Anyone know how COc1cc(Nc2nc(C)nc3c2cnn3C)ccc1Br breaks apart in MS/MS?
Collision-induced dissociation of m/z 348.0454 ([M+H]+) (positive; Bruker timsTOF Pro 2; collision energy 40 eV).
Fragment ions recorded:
strong (>30%): 226.1097 [C12H12N5+] 254.1045 [C13H12N5O+] 268.1199 [C14H14N5O+] 333.0226 [C13H12BrN5O+] 348.0454 [C14H15BrN5O+]
medium (5-30%): 147.0673 [C7H7N4+] 239.1169 [C13H13N5+] 332.0136 [C13H11BrN5O+]
Collision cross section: 175.6
